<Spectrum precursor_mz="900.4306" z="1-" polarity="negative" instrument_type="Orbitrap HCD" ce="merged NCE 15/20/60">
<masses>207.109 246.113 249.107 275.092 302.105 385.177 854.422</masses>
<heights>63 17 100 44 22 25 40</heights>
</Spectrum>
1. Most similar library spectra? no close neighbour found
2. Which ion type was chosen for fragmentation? [M+HCOO]-
3. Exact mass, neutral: 855.4316
4. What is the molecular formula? C46H52BF2N11O3
5. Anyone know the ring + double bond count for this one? 26
6. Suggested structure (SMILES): Cc1cc(C)n2c1C=C1C=CC(CCC(=O)NCCN3CCN(CC=CC(=O)N4CCCC(n5nc(-c6ccc(Oc7ccccc7)cc6)c6c(N)ncnc65)C4)CC3)=[N+]1[B-]2(F)F
